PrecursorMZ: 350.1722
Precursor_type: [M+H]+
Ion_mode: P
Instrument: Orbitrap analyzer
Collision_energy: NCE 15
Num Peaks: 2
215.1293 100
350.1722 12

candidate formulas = C18H19N7O (-0.5 ppm), C16H28ClNO5 (-1.9 ppm), C16H29FNO2PS (+2.5 ppm); 23 CHNOPSFCl formulas within 5 ppm
formula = C18H19N7O
fragments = 215.1293 C12H15N4+
groups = piperidine, imidazole, pyrazole, pyrimidine
smiles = c1cn2nc(OCC3CCN(c4ccn5nccc5n4)CC3)ccc2n1
